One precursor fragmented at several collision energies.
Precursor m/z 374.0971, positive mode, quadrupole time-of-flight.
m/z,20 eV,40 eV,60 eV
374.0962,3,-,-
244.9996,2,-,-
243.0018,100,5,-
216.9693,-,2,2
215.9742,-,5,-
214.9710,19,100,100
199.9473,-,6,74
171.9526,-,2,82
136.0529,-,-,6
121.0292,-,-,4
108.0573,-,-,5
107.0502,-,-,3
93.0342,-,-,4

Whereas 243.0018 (C10H12BrO2+) is the most intense fragment under gentle conditions, 214.9710 (C8H8BrO2+) prevails under harsh ones.
Which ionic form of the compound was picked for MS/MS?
[M+H]+
Annotate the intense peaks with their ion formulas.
243.0018 C10H12BrO2+; 214.9710 C8H8BrO2+; 199.9473 C7H5BrO2+; 171.9526 C6H5BrO+
Which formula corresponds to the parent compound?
C16H24BrNO4
SMILES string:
CCOc1c(Br)cc(CNCC2(O)CCOCC2)cc1OC
Which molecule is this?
4-({[(3-bromo-4-ethoxy-5-methoxyphenyl)methyl]amino}methyl)oxan-4-ol
